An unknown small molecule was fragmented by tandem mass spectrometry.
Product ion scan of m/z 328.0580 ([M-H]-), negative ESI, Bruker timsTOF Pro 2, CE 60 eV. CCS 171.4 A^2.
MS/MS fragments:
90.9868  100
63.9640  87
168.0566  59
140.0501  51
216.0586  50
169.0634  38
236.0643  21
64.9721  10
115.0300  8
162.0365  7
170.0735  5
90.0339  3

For [M-H]- the neutral molecule weighs 328.0580 + 1.0073 = 329.0653.
82 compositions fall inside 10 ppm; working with C13H13F2N3O3S (+2.2 ppm; RDBE 8).
Key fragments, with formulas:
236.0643 C11H8F2N3O-, loss of C2H4O2S
168.0566 C10H6N3-, loss of C3H6F2O3S
90.9868 C2H3O2S-, loss of C11H9F2N3O
64.9721 HO2S-, loss of C13H11F2N3O
63.9640 O2S-, loss of C13H12F2N3O
Best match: O=S1(=O)CCc2nnc(-c3cccc(OC(F)F)c3)n2CC1 [C13H13F2N3O3S]
